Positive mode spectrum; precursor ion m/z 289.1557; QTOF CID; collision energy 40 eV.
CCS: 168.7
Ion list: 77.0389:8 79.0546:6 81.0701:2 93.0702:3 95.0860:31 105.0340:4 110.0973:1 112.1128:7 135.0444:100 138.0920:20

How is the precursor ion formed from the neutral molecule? [M+H]+. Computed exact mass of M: 288.1474. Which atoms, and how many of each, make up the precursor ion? C16H21N2O3+. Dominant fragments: 138.0920 C8H12NO+; 135.0444 C8H7O2+; 95.0860 C7H11+. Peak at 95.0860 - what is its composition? C7H11+. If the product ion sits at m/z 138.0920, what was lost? C8H9NO2. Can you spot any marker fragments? 77.0389 = phenyl. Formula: C16H20N2O3. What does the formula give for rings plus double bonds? 8. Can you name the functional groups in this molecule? urea; benzene ring; pyrrolidine. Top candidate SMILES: c1cc(CNC(=O)N2CC3CCCC3C2)c2c(c1)OCO2. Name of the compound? N-[(1,3-dioxaindan-4-yl)methyl]-octahydrocyclopenta[c]pyrrole-2-carboxamide.
